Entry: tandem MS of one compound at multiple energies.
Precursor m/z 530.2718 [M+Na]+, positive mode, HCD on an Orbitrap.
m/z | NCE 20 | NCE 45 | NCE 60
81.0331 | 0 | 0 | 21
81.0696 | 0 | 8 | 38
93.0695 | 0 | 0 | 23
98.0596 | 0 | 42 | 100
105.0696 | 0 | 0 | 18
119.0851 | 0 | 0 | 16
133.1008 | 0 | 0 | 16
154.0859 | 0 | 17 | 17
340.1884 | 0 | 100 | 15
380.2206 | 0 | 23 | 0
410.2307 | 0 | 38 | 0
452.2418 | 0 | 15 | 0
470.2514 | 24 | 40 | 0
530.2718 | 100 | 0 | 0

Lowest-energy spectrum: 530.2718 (C27H41NNaO8+) on top. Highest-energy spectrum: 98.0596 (C5H8NO+) on top.
FRAGMENTS	470.2514 C25H37NNaO6+; 452.2418 C25H35NNaO5+; 410.2307 C23H33NNaO4+; 380.2206 C22H31NNaO3+; 340.1884 C19H27NNaO3+; 154.0859 C8H12NO2+; 133.1008 C10H13+; 119.0851 C9H11+
FORMULA	C27H41NO8
SMILES	CC(=O)OC(C)C=CC(=O)NC1CC(C)C(CC=C(C)C=CC2OC(C)(O)CC3(CO3)C2O)OC1C
